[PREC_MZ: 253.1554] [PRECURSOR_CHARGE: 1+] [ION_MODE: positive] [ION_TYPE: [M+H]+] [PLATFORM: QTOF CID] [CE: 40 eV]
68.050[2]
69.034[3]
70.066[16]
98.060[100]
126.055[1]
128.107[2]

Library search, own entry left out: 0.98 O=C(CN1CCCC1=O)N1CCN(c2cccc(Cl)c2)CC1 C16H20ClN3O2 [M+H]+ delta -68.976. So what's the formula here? C13H20N2O3. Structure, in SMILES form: O=C1CCCN1CC(=O)N1CCOCC2(CC2)C1.
